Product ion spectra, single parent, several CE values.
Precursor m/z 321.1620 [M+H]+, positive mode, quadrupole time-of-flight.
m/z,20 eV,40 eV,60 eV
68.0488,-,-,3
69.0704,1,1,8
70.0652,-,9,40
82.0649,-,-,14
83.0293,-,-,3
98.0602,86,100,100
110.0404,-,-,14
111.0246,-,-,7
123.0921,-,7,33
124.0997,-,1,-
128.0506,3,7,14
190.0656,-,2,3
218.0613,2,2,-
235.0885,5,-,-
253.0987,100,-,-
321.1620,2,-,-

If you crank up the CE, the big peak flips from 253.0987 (C12H14FN2O3+) to 98.0602 (C5H8NO+).
Q: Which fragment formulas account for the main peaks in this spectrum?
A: 253.0987 C12H14FN2O3+, 128.0506 C6H7FNO+, 110.0404 C6H5FN+, 98.0602 C5H8NO+, 82.0649 C5H8N+, 70.0652 C4H8N+
Q: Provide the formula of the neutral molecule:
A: C17H21FN2O3
Q: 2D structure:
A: Fc1ccc(NC(=O)C2CCCC(=O)N2)c(OC2CCCC2)c1
